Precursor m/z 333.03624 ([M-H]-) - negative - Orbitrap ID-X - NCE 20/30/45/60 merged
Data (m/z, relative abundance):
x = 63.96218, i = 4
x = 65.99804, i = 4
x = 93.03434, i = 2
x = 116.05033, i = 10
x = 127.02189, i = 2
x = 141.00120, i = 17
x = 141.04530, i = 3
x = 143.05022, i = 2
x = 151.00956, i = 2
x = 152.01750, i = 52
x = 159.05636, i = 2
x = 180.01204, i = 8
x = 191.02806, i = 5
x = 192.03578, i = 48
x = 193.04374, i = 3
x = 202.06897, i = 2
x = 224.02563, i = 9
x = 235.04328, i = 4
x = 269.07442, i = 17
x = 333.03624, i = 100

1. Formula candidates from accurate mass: C9H17Cl2FN4O2S (+0.6 ppm), C15H14N2O3S2 (-3.2 ppm), C13H8F2N6OS (-4.0 ppm); 56 CHNOPSFCl formulas within 5 ppm
2. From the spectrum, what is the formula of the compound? C15H14N2O3S2
3. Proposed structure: Cc1sc2nc(CS(=O)(=O)c3ccccc3)[nH]c(=O)c2c1C
